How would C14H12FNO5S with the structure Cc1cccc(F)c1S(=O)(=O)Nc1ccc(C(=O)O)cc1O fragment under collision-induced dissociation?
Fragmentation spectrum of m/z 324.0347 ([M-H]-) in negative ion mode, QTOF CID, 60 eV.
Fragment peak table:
ABUNDANT at m/z 89.0406 109.0468.
LESS ABUNDANT at m/z 106.0301.
